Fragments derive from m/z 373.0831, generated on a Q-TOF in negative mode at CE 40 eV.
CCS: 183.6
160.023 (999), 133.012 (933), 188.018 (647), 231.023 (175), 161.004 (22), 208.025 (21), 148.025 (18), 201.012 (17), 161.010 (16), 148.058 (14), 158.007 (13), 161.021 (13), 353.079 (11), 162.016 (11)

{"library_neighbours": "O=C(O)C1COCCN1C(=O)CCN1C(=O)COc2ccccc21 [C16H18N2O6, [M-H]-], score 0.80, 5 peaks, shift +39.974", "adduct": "[M-H]-", "formula": "C19H16F2N2O2S", "precursor_ion": "C19H15F2N2O2S-", "fragments": "231.023 C11H7N2O2S-, 188.018 C10H6NOS-, 160.023 C9H6NS-", "name": "2-[4-(2-fluorophenyl)-2-oxo-2,3-dihydro-1,3-thiazol-3-yl]-N-[2-(4-fluorophenyl)ethyl]acetamide", "smiles": "c1cc(F)ccc1CCNC(=O)Cn1c(-c2ccccc2F)csc1=O"}
